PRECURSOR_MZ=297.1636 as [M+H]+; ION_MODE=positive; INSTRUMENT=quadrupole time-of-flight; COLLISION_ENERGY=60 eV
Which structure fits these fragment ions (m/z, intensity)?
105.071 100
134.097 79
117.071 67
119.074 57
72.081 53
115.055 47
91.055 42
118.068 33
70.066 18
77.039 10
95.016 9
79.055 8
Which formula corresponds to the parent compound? C15H24N2O2S
Which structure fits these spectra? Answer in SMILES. CCS(=O)(=O)NCC(C)(C)N1CCc2ccccc2C1
